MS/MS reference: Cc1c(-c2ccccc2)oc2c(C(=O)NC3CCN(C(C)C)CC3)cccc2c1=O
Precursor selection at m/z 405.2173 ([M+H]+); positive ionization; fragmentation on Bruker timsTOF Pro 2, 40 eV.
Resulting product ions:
263.0706: 100 / 126.1285: 43 / 147.0085: 39 / 405.2193: 14 / 346.1448: 13 / 84.0820: 10 / 280.0979: 7 / 124.1127: 2
Ion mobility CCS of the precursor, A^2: 202.0
